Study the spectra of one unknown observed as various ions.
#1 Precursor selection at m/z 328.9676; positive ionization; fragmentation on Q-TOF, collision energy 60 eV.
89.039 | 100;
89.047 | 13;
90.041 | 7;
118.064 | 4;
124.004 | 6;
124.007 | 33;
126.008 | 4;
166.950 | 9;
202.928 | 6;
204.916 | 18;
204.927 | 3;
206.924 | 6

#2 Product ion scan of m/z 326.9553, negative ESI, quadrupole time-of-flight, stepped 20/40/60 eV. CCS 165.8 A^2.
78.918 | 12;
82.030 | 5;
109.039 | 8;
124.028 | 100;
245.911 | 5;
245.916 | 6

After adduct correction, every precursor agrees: 327.9603 from 328.9676 as [M+H]+, 327.9626 from 326.9553 as [M-H]-.
- Formula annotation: C12H10BrClN2O2
- Formula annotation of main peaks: from the [M-H]- precursor, 124.028 C5H4N2O2-, 109.039 C5H5N2O-, 82.030 C4H4NO-, 78.918 Br-
- Top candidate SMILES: O=C(Cc1ccon1)NCc1ccc(Br)cc1Cl
- What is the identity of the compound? N-[(4-bromo-2-chlorophenyl)methyl]-2-(1,2-oxazol-3-yl)acetamide
